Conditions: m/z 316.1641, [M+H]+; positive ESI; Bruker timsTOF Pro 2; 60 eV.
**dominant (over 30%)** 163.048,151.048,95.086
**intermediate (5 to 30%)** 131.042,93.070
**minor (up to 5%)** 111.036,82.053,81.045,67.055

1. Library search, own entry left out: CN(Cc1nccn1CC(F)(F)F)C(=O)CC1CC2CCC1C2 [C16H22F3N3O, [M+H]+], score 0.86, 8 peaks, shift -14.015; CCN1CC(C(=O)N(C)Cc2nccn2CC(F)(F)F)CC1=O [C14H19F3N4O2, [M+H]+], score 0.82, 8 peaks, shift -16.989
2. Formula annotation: C15H20F3N3O
3. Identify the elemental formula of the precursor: C15H21F3N3O+
4. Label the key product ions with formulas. 163.048 C6H6F3N2+, 151.048 C5H6F3N2+, 131.042 C5H5F2N2+, 95.086 C7H11+, 93.070 C7H9+
5. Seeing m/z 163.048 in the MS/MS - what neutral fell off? C9H15NO
6. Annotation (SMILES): CN(Cc1nccn1CC(F)(F)F)C(=O)C1CC2CCC1C2
